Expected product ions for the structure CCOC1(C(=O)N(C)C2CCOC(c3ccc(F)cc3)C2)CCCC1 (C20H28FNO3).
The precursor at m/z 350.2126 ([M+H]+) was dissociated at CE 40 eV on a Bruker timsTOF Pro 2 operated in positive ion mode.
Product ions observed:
mz|Relative
135.0614|1.00
85.0657|0.41
113.0970|0.41
161.0771|0.27
146.0535|0.25
88.0765|0.18
133.0457|0.10
109.0455|0.09
Ion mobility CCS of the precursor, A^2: 185.2
